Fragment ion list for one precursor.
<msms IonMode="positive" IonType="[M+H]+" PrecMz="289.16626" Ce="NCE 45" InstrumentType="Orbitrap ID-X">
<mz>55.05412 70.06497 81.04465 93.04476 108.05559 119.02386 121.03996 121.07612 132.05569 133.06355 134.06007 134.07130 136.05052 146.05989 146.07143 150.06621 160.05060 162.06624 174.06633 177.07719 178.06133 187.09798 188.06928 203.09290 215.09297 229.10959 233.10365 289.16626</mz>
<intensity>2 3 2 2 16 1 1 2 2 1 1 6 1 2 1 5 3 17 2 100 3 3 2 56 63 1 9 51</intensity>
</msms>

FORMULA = C15H20N4O2
GROUPS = amide; pyridine
SMILES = C1(C)(C)CC(NC(=O)c2ccc3nnc(C)n3c2)CCO1
